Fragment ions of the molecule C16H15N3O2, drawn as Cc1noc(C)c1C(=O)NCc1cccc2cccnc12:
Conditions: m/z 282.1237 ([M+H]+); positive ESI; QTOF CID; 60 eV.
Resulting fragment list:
82.030[12] C4H4NO+
89.040[7]
114.046[4]
115.055[53]
116.052[30]
140.051[6] C10H6N+
141.058[65] C10H7N+
142.066[100] C10H8N+
Collision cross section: 165.2
